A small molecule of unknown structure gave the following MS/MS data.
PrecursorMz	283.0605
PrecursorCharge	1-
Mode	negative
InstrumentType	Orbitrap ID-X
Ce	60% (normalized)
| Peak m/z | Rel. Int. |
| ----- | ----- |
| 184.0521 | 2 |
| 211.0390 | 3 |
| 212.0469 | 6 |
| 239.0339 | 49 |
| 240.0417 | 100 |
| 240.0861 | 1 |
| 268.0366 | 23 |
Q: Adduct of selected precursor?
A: [M-H]-
Q: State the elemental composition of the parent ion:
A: C16H11O5-
Q: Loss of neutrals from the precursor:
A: CH3 (a methyl radical) to 268.0366
Q: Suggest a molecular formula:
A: C16H12O5
Q: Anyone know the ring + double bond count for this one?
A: 11
Q: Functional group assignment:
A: ketone, phenol, methoxy, benzene ring
Q: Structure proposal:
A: Oc1c(C)cc2c(c1OC)C(=O)c1c(O)cccc1C2=O
Q: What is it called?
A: Obtusifolin
